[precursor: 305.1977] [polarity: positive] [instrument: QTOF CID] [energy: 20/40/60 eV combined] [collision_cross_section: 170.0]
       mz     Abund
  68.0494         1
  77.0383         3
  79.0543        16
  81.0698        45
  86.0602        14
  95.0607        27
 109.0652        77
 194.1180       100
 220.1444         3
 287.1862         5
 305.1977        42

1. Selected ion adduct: [M+H]+
2. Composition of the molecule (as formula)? C16H24N4O2
3. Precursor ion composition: C16H25N4O2+
4. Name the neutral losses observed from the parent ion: H2O (water) to 287.1862
5. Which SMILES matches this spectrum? Cn1cnc(CNC(=O)C2CCCCC2N2CCCC2=O)c1
